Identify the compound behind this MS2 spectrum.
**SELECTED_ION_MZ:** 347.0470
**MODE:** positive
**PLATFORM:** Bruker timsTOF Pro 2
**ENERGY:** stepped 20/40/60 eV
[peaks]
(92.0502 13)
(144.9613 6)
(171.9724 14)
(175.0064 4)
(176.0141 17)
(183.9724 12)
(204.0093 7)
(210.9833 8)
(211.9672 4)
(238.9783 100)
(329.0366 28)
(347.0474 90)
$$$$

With [M+H]+ as the ion type, we get M = 347.0470 - 1.0073 = 346.0397.
Mass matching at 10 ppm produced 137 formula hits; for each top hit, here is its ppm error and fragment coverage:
C11H9ClF2N6O3 +1.3 ppm, 100%
C10H9F2N6O4P +1.8 ppm, 100%
C8H10ClF3N6O4 -2.0 ppm, 87%
C16H12Cl2N4O +2.6 ppm, 100%
Tied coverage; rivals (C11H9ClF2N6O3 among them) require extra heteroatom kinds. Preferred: C16H12Cl2N4O, +2.6 ppm, RDBE 12.
Sub-formulas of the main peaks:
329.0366 C16H11Cl2N4+, loss of water (H2O)
238.9783 C10H5Cl2N2O+, loss of C6H8N2
210.9833 C9H5Cl2N2+, loss of C7H8N2O
144.9613 C6H3Cl2+, loss of C10H10N4O
92.0502 C6H6N+, loss of C10H7Cl2N3O
Substructures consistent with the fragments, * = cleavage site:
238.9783 *C(=O)c1cnn(-c2ccc(Cl)cc2Cl)c1
210.9833 *c1cnn(-c2ccc(Cl)cc2Cl)c1
144.9613 *c1ccc(Cl)cc1Cl
92.0502 *c1ncccc1C
Hence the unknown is Cc1cccnc1NC(=O)c1cnn(-c2ccc(Cl)cc2Cl)c1, corresponding to C16H12Cl2N4O.
